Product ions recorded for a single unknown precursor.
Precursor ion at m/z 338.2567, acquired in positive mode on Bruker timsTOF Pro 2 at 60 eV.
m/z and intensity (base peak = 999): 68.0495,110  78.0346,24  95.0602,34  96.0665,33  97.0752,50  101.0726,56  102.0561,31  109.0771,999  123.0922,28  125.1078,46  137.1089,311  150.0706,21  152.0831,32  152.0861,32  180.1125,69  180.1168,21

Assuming [M+H]+, what neutral mass results? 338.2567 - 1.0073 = 337.2494 Da.
A 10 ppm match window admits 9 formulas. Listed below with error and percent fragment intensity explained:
C17H31N5O2 +4.9 ppm, 92%
C12H29F2N9 -5.9 ppm, 14%
C22H31N3 -7.0 ppm, 82%
Since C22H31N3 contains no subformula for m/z 101.0726, and C17H31N5O2 yields C4H9N2O+, the latter is preferred.
Result: C17H31N5O2 explains the most MS/MS signal at +4.9 ppm, RDBE 5.
Identify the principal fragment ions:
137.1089 C8H13N2+, loss of C9H19N3O2
109.0771 C6H9N2+, loss of C11H23N3O2
101.0726 C4H9N2O+, loss of C13H23N3O
97.0752 C5H9N2+, loss of C12H23N3O2
68.0495 C4H6N+, loss of C13H26N4O2
Fragment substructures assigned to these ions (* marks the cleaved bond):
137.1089 *Cc1c(C)nn(CC)c1C
97.0752 *c1c(C)nn(*)c1C
Answer: C17H31N5O2, CCN(CC(=O)NC(C)(C)C)C(=O)NCc1c(C)nn(CC)c1C
